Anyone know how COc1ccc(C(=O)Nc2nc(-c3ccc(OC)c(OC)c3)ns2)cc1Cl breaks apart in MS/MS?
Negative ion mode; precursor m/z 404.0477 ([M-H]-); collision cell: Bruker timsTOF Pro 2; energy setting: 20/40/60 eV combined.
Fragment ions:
strong (>30%): 404.0483 [C18H15ClN3O4S-] 209.0128 193.9892
medium (5-30%): 389.0233 [C17H12ClN3O4S-] 374.0002 [C16H9ClN3O4S-] 346.0054 [C15H9ClN3O3S-] 235.0423 150.9835
weak (<5%): 388.0151 [C17H11ClN3O4S-] 115.0065
